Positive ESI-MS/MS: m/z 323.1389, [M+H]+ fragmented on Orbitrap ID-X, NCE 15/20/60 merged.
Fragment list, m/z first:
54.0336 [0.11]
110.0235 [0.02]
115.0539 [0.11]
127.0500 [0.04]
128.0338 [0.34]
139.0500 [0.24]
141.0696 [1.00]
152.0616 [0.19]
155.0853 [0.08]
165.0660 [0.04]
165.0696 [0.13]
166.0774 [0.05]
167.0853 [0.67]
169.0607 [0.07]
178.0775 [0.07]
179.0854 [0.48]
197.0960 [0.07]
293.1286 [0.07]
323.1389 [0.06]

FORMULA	C19H18N2O3
SMILES	Cc1nc(C(=O)N2CC(OCc3cccc4ccccc34)C2)co1
